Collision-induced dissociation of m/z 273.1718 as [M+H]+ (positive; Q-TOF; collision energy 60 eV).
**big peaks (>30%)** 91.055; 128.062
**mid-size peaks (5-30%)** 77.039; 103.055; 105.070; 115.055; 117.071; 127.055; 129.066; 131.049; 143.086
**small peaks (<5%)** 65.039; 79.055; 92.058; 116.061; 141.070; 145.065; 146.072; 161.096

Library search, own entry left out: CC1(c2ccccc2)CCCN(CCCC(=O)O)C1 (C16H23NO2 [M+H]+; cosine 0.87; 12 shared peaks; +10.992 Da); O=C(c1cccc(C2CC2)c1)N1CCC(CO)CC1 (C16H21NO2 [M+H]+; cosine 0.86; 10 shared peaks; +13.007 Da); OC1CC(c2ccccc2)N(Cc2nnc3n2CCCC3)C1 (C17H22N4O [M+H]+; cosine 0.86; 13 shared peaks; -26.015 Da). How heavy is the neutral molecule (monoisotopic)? 272.1637. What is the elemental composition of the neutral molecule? C15H20N4O. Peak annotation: 131.049 C9H7O+; 128.062 C10H8+; 127.055 C10H7+; 115.055 C9H7+; 77.039 C6H5+. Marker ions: 77.039 = phenyl. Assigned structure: n1c[nH]nc1C(C)NC(=O)c1ccccc1C(C)(C)C.
